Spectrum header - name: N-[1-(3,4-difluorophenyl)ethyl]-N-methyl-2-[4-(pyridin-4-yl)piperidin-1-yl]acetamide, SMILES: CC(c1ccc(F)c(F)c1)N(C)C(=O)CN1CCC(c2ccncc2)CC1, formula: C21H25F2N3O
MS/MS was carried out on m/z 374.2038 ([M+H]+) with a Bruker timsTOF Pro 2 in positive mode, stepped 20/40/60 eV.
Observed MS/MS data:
s (above 30% of base peak): m/z 175.1237, 374.2050
m (5-30%): m/z 141.0516, 130.0656, 234.1608, 132.0812, 117.0578
w (below 5%): m/z 70.0659, 101.0392, 121.0454
CCS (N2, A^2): 199.4
